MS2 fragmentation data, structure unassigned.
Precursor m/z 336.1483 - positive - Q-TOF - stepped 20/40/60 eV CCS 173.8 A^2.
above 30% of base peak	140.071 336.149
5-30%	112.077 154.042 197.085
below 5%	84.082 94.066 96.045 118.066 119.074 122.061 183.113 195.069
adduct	[M+H]+
neutral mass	335.1401
diagnostic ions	84.082 = tetrahydropyridinium (piperidine type)
formula	C17H22ClN3O2
groups	amide; lactam; aniline nitrogen; benzene ring; piperazine; aryl chloride
smiles	CN1CCC(C(=O)N2CCN(c3ccc(Cl)cc3)CC2)CC1=O
